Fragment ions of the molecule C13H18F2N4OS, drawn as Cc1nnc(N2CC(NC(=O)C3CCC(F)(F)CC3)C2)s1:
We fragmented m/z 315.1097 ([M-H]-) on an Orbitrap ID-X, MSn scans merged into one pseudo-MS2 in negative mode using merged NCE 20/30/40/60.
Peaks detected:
41.0143:9 41.9983:16[CNO-] 57.9755:29 67.0299:13[C3H3N2-] 71.9912:4 96.0567:12 99.0021:25[C3H3N2S-] 114.0130:5[C3H4N3S-] 140.0285:7[C5H6N3S-] 168.0824:3 169.0551:16[C6H9N4S-] 195.0342:10[C7H7N4OS-] 222.1046:4 273.0811:4 275.0969:14[C13H15N4OS-] 295.1032:100[C13H16FN4OS-] 315.1097:45[C13H17F2N4OS-]
